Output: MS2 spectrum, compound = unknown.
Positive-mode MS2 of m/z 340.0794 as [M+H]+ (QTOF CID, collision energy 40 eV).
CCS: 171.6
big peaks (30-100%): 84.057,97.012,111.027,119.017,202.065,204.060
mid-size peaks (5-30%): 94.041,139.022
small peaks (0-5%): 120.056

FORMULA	C14H17N3O3S2
SMILES	O=C(CCc1ccsc1)Nc1ccnn1C1CCS(=O)(=O)C1
